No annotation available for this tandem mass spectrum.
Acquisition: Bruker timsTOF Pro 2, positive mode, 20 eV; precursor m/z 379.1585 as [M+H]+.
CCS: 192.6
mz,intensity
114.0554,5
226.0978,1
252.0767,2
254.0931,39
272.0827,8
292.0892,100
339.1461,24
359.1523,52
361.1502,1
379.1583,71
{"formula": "C18H20F2N4O3", "smiles": "Cc1ccc(NC(=O)c2cnn(C)c2C(F)F)cc1C(=O)N1CCOCC1"}
